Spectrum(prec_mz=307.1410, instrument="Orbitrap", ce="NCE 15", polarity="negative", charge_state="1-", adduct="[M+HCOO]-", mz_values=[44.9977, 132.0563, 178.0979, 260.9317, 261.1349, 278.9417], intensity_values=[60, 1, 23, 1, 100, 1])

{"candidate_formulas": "C13H18N4O2 (-0.7 ppm), C13H26OS2 (+1.1 ppm), C8H19ClN8 (+2.6 ppm), C8H18F4N4O (+4.3 ppm), C12H22O6 (+4.4 ppm)", "formula": "C13H18N4O2", "precursor_ion": "C14H19N4O4-", "smiles": "O=C(Nc1cccnc1N1CCOCC1)NC1CC1", "name": "3-cyclopropyl-1-[2-(morpholin-4-yl)pyridin-3-yl]urea"}
